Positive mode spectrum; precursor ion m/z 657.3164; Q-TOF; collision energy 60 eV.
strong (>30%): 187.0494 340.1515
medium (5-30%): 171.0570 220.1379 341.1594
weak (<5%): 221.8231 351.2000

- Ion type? [2M+Na]+
- Composition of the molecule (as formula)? C18H23NO4
- Can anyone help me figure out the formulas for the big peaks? 340.1515 C18H23NNaO4+
